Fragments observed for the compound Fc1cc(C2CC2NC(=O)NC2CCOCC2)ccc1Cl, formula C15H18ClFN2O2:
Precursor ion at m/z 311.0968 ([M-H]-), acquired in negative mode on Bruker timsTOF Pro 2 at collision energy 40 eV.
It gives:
-----
108.9856 | 0.20 C6H2Cl-
125.0718 | 0.39 C6H9N2O-
128.0497 | 1.00 C9H6N-
128.9903 | 0.77 C6H3ClF-
148.0556 | 0.31 C9H7FN-
165.0109 | 0.41
167.0061 | 0.96 C9H5ClF-
180.0220 | 0.24 C9H7ClNO-
-----
